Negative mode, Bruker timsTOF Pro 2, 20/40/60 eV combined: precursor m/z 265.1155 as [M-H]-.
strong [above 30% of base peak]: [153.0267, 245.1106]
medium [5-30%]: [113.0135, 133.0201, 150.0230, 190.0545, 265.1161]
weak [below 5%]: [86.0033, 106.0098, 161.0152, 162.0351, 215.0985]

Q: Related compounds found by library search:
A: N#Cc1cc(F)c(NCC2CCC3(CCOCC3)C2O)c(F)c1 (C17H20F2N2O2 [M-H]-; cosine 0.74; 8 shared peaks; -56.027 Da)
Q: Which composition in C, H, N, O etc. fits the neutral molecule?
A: C14H16F2N2O
Q: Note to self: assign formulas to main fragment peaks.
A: 245.1106 C14H14FN2O-, 153.0267 C7H3F2N2-, 133.0201 C7H2FN2-
Q: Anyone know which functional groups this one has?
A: alcohol, aniline nitrogen, nitrile, benzene ring, aryl fluoride
Q: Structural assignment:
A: CC1(CO)CCCC1Nc1c(F)cc(C#N)cc1F
